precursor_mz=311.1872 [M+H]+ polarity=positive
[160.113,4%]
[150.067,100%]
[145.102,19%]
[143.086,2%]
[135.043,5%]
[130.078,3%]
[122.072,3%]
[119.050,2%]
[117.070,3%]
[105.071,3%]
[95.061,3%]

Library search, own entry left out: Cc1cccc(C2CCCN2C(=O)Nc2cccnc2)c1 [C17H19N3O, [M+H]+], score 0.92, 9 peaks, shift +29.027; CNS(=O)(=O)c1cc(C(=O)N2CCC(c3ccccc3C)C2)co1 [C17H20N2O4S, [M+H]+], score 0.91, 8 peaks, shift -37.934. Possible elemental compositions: C18H22N4O (+1.8 ppm), C8H20F2N10O (+3.1 ppm), C12H24F2N4O3 (-5.6 ppm), C15H28F2O2S (+6.8 ppm); 24 CHNOPSFCl formulas within 10 ppm. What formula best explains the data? C18H22N4O. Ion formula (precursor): C18H23N4O+. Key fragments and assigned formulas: 160.113 C11H14N+; 150.067 C7H8N3O+; 145.102 C11H13+; 135.043 C6H5N3O+; 105.071 C8H9+. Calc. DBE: 10. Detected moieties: urea; benzene ring; pyrrolidine; pyrimidine. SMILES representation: CCc1ncc(NC(=O)N2CCCC2c2cccc(C)c2)cn1. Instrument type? Bruker timsTOF Pro 2. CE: 40 eV. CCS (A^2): 179.3.
